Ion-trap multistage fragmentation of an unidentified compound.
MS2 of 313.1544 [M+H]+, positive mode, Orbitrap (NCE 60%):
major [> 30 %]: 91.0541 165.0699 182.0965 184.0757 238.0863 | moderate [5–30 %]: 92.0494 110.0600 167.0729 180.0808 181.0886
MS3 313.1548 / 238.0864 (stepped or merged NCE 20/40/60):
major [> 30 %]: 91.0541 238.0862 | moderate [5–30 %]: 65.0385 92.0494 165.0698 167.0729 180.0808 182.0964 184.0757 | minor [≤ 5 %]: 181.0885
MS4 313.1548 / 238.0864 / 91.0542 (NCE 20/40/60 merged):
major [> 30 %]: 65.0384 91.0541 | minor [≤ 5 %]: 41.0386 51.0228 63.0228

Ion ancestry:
C18H21N2O3+, minus C3H9NO gives C15H12NO2+, minus C8H5NO2 gives C7H7+
Q: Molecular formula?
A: C18H20N2O3
Q: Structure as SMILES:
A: COCCNC(=O)c1cccc(NC(=O)Cc2ccccc2)c1
